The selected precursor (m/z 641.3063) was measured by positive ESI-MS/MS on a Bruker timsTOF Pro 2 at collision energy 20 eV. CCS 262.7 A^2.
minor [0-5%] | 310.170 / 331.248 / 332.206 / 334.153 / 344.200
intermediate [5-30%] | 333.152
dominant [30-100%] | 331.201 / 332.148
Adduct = [2M+Na]+
Formula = C17H19N5O
Precursor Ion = C34H38N10NaO2+
Fragments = 332.148 C17H19N5NaO+
Rdbe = 11
